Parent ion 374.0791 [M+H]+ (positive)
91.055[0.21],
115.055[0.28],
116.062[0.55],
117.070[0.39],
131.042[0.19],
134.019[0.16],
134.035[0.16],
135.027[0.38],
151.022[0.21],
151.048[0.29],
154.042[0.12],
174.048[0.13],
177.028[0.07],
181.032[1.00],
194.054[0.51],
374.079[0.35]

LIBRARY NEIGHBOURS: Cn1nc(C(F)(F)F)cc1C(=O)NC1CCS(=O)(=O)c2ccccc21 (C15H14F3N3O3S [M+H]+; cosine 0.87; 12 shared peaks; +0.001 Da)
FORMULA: C15H14F3N3O3S
PRECURSOR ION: C15H15F3N3O3S+
FRAGMENTS: 194.054 C6H7F3N3O+, 151.048 C5H6F3N2+, 117.070 C9H9+
DIAGNOSTIC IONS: 91.055 = benzyl/tropylium
GROUPS: amide, sulfone, benzene ring, pyrazole, trifluoromethyl
SMILES: Cn1ncc(C(F)(F)F)c1C(=O)NC1CCS(=O)(=O)c2ccccc21
INSTRUMENT: Bruker timsTOF Pro 2
COLLISION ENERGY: 20/40/60 eV combined
